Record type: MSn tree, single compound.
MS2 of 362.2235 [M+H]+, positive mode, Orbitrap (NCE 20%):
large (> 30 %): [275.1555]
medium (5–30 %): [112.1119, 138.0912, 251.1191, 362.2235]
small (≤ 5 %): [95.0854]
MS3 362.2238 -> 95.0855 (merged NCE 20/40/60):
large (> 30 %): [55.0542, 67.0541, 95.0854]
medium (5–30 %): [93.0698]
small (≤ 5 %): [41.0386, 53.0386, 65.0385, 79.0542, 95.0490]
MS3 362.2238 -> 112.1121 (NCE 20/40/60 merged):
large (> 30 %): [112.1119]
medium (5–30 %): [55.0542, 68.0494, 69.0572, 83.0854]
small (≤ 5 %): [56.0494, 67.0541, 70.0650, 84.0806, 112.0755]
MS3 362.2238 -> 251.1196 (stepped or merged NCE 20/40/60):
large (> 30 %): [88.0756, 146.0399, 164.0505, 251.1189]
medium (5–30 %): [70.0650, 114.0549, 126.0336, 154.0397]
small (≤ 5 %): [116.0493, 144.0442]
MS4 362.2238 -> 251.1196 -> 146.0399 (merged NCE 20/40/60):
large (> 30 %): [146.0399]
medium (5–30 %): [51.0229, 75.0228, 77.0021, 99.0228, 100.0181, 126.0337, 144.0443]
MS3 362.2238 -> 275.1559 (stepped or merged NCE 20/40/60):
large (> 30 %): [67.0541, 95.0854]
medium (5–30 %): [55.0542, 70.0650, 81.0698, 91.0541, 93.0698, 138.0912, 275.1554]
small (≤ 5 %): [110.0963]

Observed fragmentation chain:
C20H29FN3O2+ -(C13H18FN3O2)-> C7H11+
C20H29FN3O2+ -(C13H15FN2O2)-> C7H14N+
C20H29FN3O2+ -(C7H13N)-> C13H16FN2O2+ -(C4H11NO2)-> C9H5FN+
C20H29FN3O2+ -(C4H9NO)-> C16H20FN2O+
Formula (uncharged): C20H28FN3O2. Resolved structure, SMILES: O=C(NCC(c1ccccc1F)N1CCOCC1)N1CCC(C2CC2)C1.
